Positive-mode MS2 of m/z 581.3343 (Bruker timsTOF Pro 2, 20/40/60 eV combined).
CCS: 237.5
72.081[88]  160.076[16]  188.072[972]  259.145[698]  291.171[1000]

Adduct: [2M+H]+
Formula: C16H22N2O3
Groups: amide, lactam, methoxy, benzene ring
Smiles: COCc1ccccc1NC(=O)C1CC(=O)N(C(C)C)C1
Name: N-[2-(methoxymethyl)phenyl]-5-oxo-1-(propan-2-yl)pyrrolidine-3-carboxamide
